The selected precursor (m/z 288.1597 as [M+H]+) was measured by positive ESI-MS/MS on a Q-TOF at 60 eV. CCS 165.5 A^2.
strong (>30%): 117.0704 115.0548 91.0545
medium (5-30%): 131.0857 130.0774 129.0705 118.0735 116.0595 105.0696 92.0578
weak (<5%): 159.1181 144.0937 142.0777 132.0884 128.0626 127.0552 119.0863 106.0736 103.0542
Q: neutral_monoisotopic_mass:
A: 287.1521
Q: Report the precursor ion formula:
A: C17H22NO3+
Q: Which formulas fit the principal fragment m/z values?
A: 131.0857 C10H11+; 129.0705 C10H9+; 117.0704 C9H9+; 115.0548 C9H7+; 91.0545 C7H7+
Q: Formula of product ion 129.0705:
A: C10H9+
Q: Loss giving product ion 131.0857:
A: C7H11NO3
Q: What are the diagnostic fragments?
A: 91.0545 = benzyl/tropylium
Q: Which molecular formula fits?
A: C17H21NO3
Q: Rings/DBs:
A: 8
Q: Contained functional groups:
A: carboxylic acid, amide, benzene ring
Q: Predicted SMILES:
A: C1CC1(NC(=O)C1CCC(C)(C)c2ccccc21)C(=O)O
